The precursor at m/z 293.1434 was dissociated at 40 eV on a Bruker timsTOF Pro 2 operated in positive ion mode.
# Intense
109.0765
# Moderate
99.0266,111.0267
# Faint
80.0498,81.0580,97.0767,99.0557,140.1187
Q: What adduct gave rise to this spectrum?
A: [M+H]+
Q: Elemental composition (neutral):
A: C14H20N4OS
Q: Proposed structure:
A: Cc1csc(CNC(=O)N(C)Cc2cnn(C)c2C)c1
